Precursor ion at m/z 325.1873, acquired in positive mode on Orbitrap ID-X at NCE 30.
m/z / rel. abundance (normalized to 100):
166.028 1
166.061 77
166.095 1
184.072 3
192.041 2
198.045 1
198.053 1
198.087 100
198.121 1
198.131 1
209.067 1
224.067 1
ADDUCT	[M+H]+
NEUTRAL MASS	324.1798
CANDIDATE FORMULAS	C15H30ClFN2S (-0.6 ppm), C15H24N4O4 (+0.8 ppm), C8H21F5N8 (-2.8 ppm), C18H23F3N2 (-4.0 ppm), C14H29ClN2O4 (-4.8 ppm); 14 CHNOPSFCl formulas within 5 ppm
FORMULA	C15H24N4O4
FRAGMENTS	198.087 C8H12N3O3+; 184.072 C7H10N3O3+; 166.061 C7H8N3O2+
GROUPS	ester, methoxy, urea, imidazole
SMILES	COC(=O)c1c(NC(=O)NCCCC(C)C)nc2n1CCOC2
